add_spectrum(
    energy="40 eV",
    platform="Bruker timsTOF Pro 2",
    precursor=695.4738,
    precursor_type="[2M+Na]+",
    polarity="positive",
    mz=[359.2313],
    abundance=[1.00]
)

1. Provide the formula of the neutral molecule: C19H32N2O3
2. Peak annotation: 359.2313 C19H32N2NaO3+
